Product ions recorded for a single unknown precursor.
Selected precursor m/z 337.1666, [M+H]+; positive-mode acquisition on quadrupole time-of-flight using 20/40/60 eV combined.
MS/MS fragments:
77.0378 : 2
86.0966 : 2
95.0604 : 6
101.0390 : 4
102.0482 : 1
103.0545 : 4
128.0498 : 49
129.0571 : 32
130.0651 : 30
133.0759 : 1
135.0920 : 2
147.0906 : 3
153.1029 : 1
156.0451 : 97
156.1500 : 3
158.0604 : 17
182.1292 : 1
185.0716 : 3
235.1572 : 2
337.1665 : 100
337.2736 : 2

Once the [M+H]+ adduct is accounted for, M = 337.1666 - 1.0073 = 336.1593 Da.
Of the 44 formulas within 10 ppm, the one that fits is C19H20N4O2 (+2.1 ppm, RDBE 12).
Explained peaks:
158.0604 C10H8NO+, loss of C9H13N3O
156.0451 C10H6NO+, loss of C9H15N3O
130.0651 C9H8N+, loss of C10H13N3O2
129.0571 C9H7N+, loss of C10H14N3O2
128.0498 C9H6N+, loss of C10H15N3O2
Fragment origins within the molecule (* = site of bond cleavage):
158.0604 *C(=O)c1ccc2ncccc2c1
156.0451 *C(=O)c1ccc2ncccc2c1
130.0651 *c1ccc2ncccc2c1
129.0571 *c1ccc2ncccc2c1
With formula C19H20N4O2, the structure that explains the spectrum is c1(C2CN(C(=O)c3ccc4ncccc4c3)CC2CO)cnn(C)c1.
